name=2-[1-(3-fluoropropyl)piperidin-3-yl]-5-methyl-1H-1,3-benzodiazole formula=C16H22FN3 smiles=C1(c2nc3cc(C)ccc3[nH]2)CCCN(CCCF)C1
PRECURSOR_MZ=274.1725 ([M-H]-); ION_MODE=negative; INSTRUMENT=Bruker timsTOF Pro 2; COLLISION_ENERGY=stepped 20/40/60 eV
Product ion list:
strong (>30%): 274.1732 254.1664 157.0774
medium (5-30%): 212.1187
weak (<5%): 214.1324 171.0954 156.0690 145.0763 144.0699 131.0614
Ion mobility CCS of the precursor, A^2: 173.5
